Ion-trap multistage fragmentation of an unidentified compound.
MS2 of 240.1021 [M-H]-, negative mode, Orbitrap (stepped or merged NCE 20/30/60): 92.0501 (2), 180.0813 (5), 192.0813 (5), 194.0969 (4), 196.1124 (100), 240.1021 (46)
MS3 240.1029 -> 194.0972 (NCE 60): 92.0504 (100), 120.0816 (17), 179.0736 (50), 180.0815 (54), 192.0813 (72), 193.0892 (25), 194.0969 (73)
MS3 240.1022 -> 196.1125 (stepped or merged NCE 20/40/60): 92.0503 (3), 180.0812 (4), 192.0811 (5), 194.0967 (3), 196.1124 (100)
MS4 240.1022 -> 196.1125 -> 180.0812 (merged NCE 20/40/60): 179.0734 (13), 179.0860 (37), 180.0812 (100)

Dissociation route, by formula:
C15H14NO2- -(CH2O2)-> C14H12N-
C15H14NO2- -(CO2)-> C14H14N- -(CH4)-> C13H10N-
Elemental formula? C15H15NO2. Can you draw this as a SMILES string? Cc1cccc(Nc2ccccc2C(=O)O)c1C. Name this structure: mefenamic acid.
